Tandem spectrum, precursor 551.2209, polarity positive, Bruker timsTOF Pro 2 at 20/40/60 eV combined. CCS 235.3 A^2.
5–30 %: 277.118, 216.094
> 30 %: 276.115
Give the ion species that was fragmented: [2M+H]+. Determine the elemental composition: C14H14FN3O2.
